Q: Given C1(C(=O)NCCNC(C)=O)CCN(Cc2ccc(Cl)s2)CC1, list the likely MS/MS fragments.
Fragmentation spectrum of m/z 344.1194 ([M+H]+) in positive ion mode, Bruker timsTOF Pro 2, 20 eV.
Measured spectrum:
130.972:56 212.140:11 242.041:36 308.143:12 344.120:100
Ion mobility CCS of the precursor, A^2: 181.9
